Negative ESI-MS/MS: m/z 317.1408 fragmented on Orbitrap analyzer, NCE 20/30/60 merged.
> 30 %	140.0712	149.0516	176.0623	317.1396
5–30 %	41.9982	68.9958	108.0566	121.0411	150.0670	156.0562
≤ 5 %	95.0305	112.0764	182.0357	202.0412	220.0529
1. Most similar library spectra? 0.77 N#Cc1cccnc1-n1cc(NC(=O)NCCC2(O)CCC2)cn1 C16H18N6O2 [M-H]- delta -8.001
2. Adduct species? [M-H]-
3. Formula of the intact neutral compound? C16H19FN4O2
4. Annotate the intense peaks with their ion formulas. 176.0623 C9H7FN3-, 150.0670 C7H8N3O-, 140.0712 C7H10NO2-
5. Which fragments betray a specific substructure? 41.9982 = cyanate
6. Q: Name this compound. 3-[1-(2-fluorophenyl)-1H-pyrazol-4-yl]-1-[(1r,4r)-4-hydroxycyclohexyl]urea
7. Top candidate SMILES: O=C(Nc1cnn(-c2ccccc2F)c1)NC1CCC(O)CC1
